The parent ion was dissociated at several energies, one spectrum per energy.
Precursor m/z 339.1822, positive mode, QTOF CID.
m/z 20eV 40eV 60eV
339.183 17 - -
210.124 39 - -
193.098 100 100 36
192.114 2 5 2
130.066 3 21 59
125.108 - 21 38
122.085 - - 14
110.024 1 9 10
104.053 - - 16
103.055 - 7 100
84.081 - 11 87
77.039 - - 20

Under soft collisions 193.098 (C10H13N2O2+) leads; under hard collisions 103.055 (C8H7+) leads.
Q: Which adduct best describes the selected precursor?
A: [M+H]+
Q: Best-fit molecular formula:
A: C19H22N4O2
Q: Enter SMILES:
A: c1c(C#N)cccc1C(C)NC(=O)c1c(C)nc(C(C)(C)C)[nH]c1=O
Q: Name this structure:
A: 2-tert-butyl-N-[1-(3-cyanophenyl)ethyl]-4-methyl-6-oxo-1,6-dihydropyrimidine-5-carboxamide
